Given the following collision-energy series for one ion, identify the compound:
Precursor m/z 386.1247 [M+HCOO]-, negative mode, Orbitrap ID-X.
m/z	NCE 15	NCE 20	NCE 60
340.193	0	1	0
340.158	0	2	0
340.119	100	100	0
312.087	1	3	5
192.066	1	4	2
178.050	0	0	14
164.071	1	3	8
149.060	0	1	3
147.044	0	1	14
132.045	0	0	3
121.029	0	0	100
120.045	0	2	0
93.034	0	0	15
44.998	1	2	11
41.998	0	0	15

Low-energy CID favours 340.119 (C19H18NO5-), whereas high-energy CID favours 121.029 (C7H5O2-).
{"fragments": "340.119 C19H18NO5-; 178.050 C9H8NO3-; 147.044 C9H7O2-; 121.029 C7H5O2-; 93.034 C6H5O-; 44.998 CHO2-; 41.998 CNO-", "formula": "C19H19NO5", "smiles": "COC(=O)c1ccc(C(=O)NCC2(O)CCOc3ccccc32)cc1"}
